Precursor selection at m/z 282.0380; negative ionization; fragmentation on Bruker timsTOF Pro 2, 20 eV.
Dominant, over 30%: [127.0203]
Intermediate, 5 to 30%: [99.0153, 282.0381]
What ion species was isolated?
[M-H]-
MolecularFormula:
C11H13N3O2S2
Name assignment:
methyl 5-{[(5-ethyl-4H-1,2,4-triazol-3-yl)sulfanyl]methyl}thiophene-3-carboxylate
Translate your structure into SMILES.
CCc1nnc(SCc2cc(C(=O)OC)cs2)[nH]1
